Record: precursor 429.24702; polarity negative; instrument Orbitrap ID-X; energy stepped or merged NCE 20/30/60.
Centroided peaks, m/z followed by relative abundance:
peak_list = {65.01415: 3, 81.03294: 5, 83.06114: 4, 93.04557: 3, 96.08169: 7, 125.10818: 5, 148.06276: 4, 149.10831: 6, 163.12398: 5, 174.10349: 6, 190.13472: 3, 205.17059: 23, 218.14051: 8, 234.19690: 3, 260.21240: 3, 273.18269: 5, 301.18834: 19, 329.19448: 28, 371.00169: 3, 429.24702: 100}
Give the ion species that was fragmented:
[M-H]-
Top-ranked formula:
C19H30N10O2
Functional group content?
carboxylic acid, tertiary amine
Q: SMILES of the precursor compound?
CC(C)(C)n1cc(CN(Cc2cn(CC(=O)O)nn2)Cc2cn(C(C)(C)C)nn2)nn1
Record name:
BTTAA
